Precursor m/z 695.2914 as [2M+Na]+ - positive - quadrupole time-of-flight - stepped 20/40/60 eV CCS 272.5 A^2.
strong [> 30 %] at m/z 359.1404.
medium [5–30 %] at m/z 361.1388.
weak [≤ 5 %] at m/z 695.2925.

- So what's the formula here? C17H24N2O3S
